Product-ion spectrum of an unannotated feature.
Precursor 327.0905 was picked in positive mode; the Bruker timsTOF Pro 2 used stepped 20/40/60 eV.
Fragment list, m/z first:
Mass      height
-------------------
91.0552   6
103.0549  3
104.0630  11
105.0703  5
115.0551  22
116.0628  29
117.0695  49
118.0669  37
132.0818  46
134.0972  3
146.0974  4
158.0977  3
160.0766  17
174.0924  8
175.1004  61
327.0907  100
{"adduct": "[M+H]+", "formula": "C18H15ClN2O2", "smiles": "N#Cc1ccc(OCC(=O)N2CCc3ccccc3C2)c(Cl)c1"}
